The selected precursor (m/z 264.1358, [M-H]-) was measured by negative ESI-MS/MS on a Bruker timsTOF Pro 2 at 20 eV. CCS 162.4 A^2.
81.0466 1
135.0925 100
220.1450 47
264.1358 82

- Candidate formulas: C13H19N3O3 (+1.6 ppm), C11H24NO4P (-4.6 ppm), C7H20N7O2P (+5.5 ppm); 10 CHNOPSFCl formulas within 10 ppm
- Molecular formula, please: C13H19N3O3
- Molecular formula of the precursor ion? C13H18N3O3-
- Structure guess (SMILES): CCCN1C(=O)CCC(C(=O)O)C1c1cncn1C
- Name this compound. 2-(1-methyl-1H-imidazol-5-yl)-6-oxo-1-propylpiperidine-3-carboxylic acid
